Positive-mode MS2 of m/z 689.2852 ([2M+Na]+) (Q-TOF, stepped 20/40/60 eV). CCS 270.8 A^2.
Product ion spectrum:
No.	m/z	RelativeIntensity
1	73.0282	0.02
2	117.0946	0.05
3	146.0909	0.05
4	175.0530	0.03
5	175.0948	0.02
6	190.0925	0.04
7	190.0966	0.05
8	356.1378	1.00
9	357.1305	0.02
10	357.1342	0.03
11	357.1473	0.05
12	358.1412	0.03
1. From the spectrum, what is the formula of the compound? C17H20FN3O3
2. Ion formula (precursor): C34H40F2N6NaO6+
3. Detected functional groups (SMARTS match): carboxylic acid; amide; benzene ring; pyrazole; aryl fluoride
4. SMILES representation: Cc1cc(C(NC(=O)c2cn(C(C)C)nc2C)C(=O)O)ccc1F
